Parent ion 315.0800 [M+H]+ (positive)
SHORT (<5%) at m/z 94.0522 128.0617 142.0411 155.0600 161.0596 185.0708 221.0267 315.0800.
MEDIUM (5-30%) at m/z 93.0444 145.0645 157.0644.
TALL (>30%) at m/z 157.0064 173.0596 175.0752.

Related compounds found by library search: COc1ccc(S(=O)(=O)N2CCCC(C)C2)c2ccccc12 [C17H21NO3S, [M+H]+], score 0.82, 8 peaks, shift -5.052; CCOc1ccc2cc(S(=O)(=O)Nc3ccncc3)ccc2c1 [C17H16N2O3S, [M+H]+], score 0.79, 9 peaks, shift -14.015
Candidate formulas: C16H14N2O3S (+0.7 ppm), C7H14F4N2O7 (-3.2 ppm), C10H17Cl2FN4O2 (+4.7 ppm); 35 CHNOPSFCl formulas within 5 ppm
Q: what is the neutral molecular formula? C16H14N2O3S
Molecular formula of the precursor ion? C16H15N2O3S+
Top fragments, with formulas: 157.0064 C5H5N2O2S+, 145.0645 C10H9O+, 93.0444 C5H5N2+
How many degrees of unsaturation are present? 11
Structural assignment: c12ccccc1c(S(=O)(=O)Nc1ccncc1)ccc2OC
Instrument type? Orbitrap ID-X
Collision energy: NCE 45
